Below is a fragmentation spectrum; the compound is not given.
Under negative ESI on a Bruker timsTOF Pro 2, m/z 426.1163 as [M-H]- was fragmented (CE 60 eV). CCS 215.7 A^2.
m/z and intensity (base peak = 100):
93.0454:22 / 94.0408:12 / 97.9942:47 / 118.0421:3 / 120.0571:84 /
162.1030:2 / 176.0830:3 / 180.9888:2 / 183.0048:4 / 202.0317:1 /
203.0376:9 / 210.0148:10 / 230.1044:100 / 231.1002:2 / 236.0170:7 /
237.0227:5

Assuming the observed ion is [M-H]-, M is 426.1163 + 1.0073 = 427.1236 Da.
Q: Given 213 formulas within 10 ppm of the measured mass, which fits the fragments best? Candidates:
C18H25N3O5S2 0.0 ppm, 100%
C21H22ClN5OS +0.5 ppm, 100%
C16H19F2N7O3S -0.6 ppm, 100%
C20H22N5O2PS +0.9 ppm, 100%
Coverage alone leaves C21H22ClN5OS and C18H25N3O5S2 tied. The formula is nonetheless C21H22ClN5OS (+0.5 ppm, RDBE 13).
What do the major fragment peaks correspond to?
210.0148 C10H9ClNS-, loss of C11H12N4O
176.0830 C9H10N3O-, loss of C12H11ClN2S
120.0571 C6H6N3-, loss of C15H15ClN2OS
97.9942 C3H2N2S-, loss of C18H19ClN3O
94.0408 C4H4N3-, loss of C17H17ClN2OS
93.0454 C5H5N2-, loss of C16H16ClN3OS
Bond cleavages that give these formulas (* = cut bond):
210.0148 *c1ncc(Cc2ccc(*)c(Cl)c2)s1
97.9942 *Nc1ncc(*)s1
94.0408 *N(*)c1cnccn1
ID: Cc1ccc(Cc2cnc(NC(=O)C3CCCN(c4cnccn4)C3)s2)cc1Cl  FORMULA: C21H22ClN5OS
